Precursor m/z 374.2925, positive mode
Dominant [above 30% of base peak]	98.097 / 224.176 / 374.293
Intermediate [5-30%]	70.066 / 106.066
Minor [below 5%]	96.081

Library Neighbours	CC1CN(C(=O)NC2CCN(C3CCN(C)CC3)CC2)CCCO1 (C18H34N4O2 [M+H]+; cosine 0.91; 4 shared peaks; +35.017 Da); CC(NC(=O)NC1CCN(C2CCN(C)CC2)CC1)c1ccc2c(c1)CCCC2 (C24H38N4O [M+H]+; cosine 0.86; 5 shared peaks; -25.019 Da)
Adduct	[M+H]+
Formula	C21H35N5O
Smiles	CCN(C(=O)NC1CCN(C2CCN(C)CC2)CC1)C(C)c1cccnc1
Instrument	Bruker timsTOF Pro 2
Collision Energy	20/40/60 eV combined
Ccs	193.3
